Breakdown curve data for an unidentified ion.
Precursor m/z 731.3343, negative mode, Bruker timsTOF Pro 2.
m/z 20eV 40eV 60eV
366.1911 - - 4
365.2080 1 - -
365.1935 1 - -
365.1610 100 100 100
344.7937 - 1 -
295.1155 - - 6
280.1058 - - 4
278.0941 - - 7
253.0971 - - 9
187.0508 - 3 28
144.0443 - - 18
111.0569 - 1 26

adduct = [2M-H]-
fragments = 365.1610 C20H21N4O3-, 187.0508 C10H7N2O2-, 144.0443 C9H6NO-, 111.0569 C5H7N2O-
formula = C20H22N4O3
smiles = CC(C)c1nc(C2CCCN(C(=O)c3cc(=O)c4ccccc4[nH]3)C2)no1
